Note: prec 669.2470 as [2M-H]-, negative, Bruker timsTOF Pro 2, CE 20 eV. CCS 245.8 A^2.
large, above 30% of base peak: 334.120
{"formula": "C19H17N3O3"}
